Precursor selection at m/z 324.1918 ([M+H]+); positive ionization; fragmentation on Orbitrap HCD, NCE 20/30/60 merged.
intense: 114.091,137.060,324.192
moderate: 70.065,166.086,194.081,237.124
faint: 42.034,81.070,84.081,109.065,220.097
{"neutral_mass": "323.1845", "precursor_ion": "C16H26N3O4+", "fragments": "237.124 C12H17N2O3+, 194.081 C10H12NO3+, 137.060 C8H9O2+, 114.091 C6H12NO+, 70.065 C4H8N+", "neutral_losses": "C4H9NO (morpholine) to 237.124", "formula": "C16H25N3O4", "rdbe": "6", "groups": "amide; methoxy; secondary amine; tertiary amine; benzene ring; morpholine", "smiles": "COc1cccc(CNCCN2CCOCC2)c1OCC(N)=O"}
